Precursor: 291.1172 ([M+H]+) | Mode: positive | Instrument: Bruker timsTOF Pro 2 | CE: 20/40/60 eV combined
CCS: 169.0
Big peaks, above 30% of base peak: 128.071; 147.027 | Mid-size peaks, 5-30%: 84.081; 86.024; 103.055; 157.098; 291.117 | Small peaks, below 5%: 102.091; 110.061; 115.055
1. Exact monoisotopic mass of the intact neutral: 290.1089
2. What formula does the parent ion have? C15H19N2O2S+
3. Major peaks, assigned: 157.098 C7H13N2O2+, 147.027 C9H7S+, 128.071 C6H10NO2+, 86.024 C3H4NO2+, 84.081 C5H10N+
4. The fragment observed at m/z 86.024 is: C3H4NO2+
5. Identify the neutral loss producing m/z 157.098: C8H6S
6. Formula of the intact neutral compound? C15H18N2O2S
7. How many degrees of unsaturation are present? 8
8. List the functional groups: alcohol; urea; benzene ring; pyrrolidine; thiophene
9. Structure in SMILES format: C1(C)CC(O)CN1C(=O)NCc1cc2ccccc2s1
